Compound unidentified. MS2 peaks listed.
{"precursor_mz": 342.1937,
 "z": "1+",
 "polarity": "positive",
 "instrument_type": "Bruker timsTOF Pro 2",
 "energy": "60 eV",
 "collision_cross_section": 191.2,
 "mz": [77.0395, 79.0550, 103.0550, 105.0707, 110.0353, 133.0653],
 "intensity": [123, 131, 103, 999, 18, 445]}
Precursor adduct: [M+H]+
Neutral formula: C18H23N5O2
What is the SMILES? Cc1cccc(C)c1C(=O)N1CCC(n2cnc(C(N)=O)c2N)CC1
